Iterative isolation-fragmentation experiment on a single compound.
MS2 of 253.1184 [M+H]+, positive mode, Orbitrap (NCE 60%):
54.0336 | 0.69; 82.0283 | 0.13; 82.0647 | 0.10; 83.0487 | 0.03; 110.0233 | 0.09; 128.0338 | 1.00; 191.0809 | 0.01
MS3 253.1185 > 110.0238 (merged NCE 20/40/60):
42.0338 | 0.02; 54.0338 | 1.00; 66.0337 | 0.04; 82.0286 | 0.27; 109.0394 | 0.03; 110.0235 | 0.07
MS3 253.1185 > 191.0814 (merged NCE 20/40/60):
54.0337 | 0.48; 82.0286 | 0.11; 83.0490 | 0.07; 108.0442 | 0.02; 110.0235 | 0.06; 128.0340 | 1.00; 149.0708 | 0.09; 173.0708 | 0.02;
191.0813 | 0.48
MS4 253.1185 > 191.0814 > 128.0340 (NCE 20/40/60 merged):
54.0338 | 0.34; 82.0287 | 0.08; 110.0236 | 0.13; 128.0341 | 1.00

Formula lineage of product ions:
C12H17N2O4+ -(C7H13NO2)-> C5H4NO2+
C12H17N2O4+ -(C2H6O2)-> C10H11N2O2+
Q: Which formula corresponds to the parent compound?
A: C12H16N2O4
Q: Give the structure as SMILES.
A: OC(=O)CC1CCN(C(=O)c2coc(C)n2)CC1
